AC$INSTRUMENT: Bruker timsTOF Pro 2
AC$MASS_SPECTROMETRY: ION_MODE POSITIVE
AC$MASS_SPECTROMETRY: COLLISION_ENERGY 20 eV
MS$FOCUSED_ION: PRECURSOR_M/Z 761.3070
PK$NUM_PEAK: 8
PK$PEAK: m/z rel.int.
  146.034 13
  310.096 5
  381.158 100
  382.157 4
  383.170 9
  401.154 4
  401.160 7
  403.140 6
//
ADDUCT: [2M+H]+
FORMULA: C20H20N4O4
GROUPS: amide, benzene ring, pyrazole, pyrimidine
SMILES: n1cc(C(=O)NCC2(c3ccc4c(c3)OCO4)CCOCC2)c2ncccn12
